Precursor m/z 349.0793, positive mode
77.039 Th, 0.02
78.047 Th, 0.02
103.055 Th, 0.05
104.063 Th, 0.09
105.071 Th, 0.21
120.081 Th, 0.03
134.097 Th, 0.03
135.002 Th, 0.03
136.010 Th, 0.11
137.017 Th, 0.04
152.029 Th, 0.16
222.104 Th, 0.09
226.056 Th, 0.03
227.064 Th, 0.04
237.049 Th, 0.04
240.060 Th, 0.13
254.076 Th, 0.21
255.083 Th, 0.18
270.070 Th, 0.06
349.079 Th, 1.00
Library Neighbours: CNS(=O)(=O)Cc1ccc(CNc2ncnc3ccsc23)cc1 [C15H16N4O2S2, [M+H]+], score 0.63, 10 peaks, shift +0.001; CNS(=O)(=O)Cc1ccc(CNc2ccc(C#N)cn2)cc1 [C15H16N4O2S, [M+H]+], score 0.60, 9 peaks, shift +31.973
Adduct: [M+H]+
Formula: C15H16N4O2S2
Fragments: 255.083 C14H13N3S+; 254.076 C14H12N3S+; 105.071 C8H9+
Groups: sulfonamide; benzene ring; thiophene; pyrimidine
Smiles: CNS(=O)(=O)Cc1ccccc1CNc1ncnc2ccsc12
Instrument: Bruker timsTOF Pro 2
Collision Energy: stepped 20/40/60 eV
Ccs: 176.1
